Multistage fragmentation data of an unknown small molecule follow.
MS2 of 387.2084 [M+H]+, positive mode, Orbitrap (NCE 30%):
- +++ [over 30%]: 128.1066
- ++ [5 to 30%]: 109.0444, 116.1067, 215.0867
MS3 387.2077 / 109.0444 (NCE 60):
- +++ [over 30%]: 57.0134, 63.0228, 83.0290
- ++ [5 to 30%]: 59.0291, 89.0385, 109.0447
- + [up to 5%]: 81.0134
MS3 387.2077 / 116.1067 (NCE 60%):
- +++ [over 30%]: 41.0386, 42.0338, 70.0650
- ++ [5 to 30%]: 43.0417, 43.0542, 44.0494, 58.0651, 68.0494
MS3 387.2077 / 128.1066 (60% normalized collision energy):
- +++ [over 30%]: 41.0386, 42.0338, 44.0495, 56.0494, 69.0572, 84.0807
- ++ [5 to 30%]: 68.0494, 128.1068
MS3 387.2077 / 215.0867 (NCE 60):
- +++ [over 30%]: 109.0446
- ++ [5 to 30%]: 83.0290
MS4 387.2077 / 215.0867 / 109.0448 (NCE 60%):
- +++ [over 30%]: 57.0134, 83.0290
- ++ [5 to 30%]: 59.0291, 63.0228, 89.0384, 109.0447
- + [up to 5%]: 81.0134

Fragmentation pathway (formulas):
C22H28FN2O3+, minus C15H22N2O3 gives C7H6F+
C22H28FN2O3+, minus C16H14FNO2 gives C6H14NO+
C22H28FN2O3+, minus C15H14FNO2 gives C7H14NO+
C22H28FN2O3+, minus C8H16N2O2 gives C14H12FO+, minus C7H6O gives C7H6F+
Molecular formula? C22H27FN2O3. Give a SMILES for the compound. C(NC(=O)C(C)(C)N1CCOCC1)c1ccc(OCc2cccc(F)c2)cc1.
